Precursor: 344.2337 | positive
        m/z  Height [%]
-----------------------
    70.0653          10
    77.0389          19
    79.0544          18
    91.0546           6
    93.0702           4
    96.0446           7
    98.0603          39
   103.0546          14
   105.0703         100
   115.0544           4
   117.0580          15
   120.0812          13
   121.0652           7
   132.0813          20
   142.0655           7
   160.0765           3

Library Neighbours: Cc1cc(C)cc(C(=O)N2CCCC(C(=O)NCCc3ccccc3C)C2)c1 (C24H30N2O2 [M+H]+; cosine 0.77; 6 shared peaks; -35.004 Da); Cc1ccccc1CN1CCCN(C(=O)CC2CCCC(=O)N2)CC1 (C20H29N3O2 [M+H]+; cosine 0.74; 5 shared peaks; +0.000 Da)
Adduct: [M+H]+
Candidate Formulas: C20H29N3O2 (+1.3 ppm), C15H32F3N3S (-1.4 ppm), C18H34NO3P (-3.5 ppm), C17H33N3O2S (-8.5 ppm), C17H30F5N (-10.0 ppm); 21 CHNOPSFCl formulas within 10 ppm
Formula: C20H29N3O2
Fragments: 132.0813 C9H10N+; 105.0703 C8H9+; 98.0603 C5H8NO+
Smiles: CC1CCN(Cc2cccc(CNC(=O)CN3CCCC3=O)c2)CC1
Instrument: Bruker timsTOF Pro 2
Collision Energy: 60 eV
Ccs: 178.1
